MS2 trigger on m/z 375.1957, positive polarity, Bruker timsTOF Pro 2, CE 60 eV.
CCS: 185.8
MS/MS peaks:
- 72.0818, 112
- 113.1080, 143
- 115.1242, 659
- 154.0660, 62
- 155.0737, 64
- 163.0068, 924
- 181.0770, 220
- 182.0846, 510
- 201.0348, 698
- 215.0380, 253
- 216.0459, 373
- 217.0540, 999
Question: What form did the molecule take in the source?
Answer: [M+H]+
Question: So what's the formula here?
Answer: C20H27ClN4O
Question: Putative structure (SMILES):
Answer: CCN1CCN(C(=O)CC2CCN(c3c(Cl)cccc3C#N)CC2)CC1
Question: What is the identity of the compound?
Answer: 3-chloro-2-{4-[2-(4-ethylpiperazin-1-yl)-2-oxoethyl]piperidin-1-yl}benzonitrile
